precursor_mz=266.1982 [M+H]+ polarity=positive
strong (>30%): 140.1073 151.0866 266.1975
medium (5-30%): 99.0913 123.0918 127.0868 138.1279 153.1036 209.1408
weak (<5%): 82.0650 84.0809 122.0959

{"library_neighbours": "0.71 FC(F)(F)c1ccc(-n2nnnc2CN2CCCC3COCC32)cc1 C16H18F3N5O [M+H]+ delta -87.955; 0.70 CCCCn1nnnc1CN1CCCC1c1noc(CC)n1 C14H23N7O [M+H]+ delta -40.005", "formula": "C13H23N5O", "name": "3-methyl-1-[1-(3-methylbutyl)-1H-1,2,3-triazole-4-carbonyl]piperazine", "smiles": "CC(C)CCn1cc(C(=O)N2CCNC(C)C2)nn1", "instrument": "Bruker timsTOF Pro 2", "collision_energy": "20 eV", "ccs": "174.2"}
